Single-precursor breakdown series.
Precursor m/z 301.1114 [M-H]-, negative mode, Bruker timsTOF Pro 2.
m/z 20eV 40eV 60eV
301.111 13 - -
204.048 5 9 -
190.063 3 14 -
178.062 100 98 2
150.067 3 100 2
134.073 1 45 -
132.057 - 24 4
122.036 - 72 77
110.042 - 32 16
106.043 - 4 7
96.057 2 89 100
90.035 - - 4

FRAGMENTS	190.063 C9H8N3O2-; 178.062 C8H8N3O2-; 150.067 C7H8N3O-; 134.073 C7H8N3-; 132.057 C7H6N3-; 122.036 C5H4N3O-; 110.042 C6H5FN-
FORMULA	C15H15FN4O2
SMILES	Cc1cc(NC(=O)C2CC(=O)N(c3ccc(F)cc3)C2)[nH]n1
NAME	1-(4-fluorophenyl)-N-(3-methyl-1H-pyrazol-5-yl)-5-oxopyrrolidine-3-carboxamide
